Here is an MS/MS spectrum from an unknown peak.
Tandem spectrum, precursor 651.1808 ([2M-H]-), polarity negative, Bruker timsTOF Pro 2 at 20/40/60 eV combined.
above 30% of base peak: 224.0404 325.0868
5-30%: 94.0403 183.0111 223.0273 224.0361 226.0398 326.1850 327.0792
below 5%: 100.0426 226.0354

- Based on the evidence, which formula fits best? C14H16ClFN4O2
- Annotated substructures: alcohol; urea; benzene ring; pyrazole; aryl fluoride; aryl chloride
- Proposed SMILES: CC(CO)NC(=O)Nc1ccnn1Cc1ccc(Cl)c(F)c1
